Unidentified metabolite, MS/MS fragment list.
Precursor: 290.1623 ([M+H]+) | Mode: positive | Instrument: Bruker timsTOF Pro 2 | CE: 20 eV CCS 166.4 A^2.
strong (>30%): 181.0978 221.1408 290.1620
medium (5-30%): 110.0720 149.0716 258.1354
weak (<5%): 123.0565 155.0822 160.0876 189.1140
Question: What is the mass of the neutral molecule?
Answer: 289.1539
Question: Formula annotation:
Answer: C14H19N5O2
Question: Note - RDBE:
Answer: 8
Question: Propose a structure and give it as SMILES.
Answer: COC1CC(c2nc(C3CC3)n[nH]2)N(Cc2ccon2)C1
